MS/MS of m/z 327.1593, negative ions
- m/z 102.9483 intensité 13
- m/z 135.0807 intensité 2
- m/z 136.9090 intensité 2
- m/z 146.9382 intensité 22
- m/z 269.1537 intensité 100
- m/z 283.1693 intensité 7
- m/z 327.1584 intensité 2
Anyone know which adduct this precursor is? [M-H]-. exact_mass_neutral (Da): 328.1675. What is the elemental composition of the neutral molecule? C20H24O4. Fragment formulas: 283.1693 C19H23O2-, 269.1537 C18H21O2-. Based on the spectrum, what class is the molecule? Benzene and substituted derivatives / Diphenylmethanes. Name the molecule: Sobetirome. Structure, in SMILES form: Cc1cc(OCC(=O)O)cc(C)c1Cc1ccc(O)c(C(C)C)c1. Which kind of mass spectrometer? Orbitrap ID-X. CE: NCE 30.
